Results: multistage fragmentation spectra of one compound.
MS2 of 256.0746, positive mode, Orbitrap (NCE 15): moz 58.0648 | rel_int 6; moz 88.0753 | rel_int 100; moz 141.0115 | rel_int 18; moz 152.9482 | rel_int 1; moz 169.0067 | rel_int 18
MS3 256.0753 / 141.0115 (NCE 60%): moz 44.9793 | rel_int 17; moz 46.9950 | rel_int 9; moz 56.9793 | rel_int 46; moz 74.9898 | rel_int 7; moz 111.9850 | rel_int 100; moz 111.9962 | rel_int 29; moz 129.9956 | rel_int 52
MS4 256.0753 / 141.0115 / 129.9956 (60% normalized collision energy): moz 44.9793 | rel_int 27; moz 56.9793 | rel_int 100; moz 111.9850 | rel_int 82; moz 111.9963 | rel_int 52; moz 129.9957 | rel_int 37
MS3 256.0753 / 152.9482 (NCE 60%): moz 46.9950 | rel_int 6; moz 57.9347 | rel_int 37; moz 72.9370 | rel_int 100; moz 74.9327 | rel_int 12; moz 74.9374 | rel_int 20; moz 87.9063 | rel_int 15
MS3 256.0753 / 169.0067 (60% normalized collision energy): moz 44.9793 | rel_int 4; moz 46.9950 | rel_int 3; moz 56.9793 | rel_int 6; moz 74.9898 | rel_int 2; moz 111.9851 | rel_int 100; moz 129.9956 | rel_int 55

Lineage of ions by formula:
C10H14N3O3S+, minus C5H9NO2 gives C5H5N2OS+
C10H14N3O3S+, minus C4H9NO gives C6H5N2O2S+
Question: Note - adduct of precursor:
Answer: [M+H]+
Question: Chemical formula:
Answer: C10H13N3O3S
Question: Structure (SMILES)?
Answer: COCCN1CN(C(=O)c2cscn2)CC1=O
